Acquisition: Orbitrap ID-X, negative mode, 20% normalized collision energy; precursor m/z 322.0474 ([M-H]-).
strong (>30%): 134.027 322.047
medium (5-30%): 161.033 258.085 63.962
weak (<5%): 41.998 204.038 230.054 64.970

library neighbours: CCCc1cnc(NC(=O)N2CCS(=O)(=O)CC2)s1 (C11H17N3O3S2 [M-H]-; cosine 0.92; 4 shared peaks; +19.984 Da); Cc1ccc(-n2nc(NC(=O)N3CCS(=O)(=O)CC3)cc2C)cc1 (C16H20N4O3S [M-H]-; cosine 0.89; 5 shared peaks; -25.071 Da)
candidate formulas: C16H9N3O5 (+1.4 ppm), C11H12F3N3O3S (-1.5 ppm), C13H13ClF3NO3 (+3.3 ppm); 38 CHNOPSFCl formulas within 5 ppm
formula: C11H12F3N3O3S
diagnostic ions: 41.998 = cyanate
smiles: O=C(Nc1ccc(C(F)(F)F)nc1)N1CCS(=O)(=O)CC1
